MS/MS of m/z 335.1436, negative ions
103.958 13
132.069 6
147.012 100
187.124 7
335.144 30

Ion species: [M-H]-
Which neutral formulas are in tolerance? C11H23F3N2O6 (+0.2 ppm), C17H24N2O3S (+0.3 ppm), C10H21FN8O2S (+4.9 ppm), C12H22ClFN6O2 (+9.5 ppm); 50 CHNOPSFCl formulas within 10 ppm
Give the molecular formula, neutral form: C17H24N2O3S
Neutral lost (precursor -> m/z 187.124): C5H8O3S
Chemical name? 1-[4-(cyclopropylmethyl)-1,2,3,4-tetrahydroquinoxalin-1-yl]-2-(propane-1-sulfonyl)ethan-1-one
Suggested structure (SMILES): CCCS(=O)(=O)CC(=O)N1CCN(CC2CC2)c2ccccc21
Instrument: Bruker timsTOF Pro 2
Energy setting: 20/40/60 eV combined
Collision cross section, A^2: 184.1
